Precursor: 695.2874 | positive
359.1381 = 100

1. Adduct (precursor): [2M+Na]+
2. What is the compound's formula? C17H21FN2O4
3. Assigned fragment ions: 359.1381 C17H21FN2NaO4+
4. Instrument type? Bruker timsTOF Pro 2
5. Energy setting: 40 eV
6. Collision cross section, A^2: 252.8
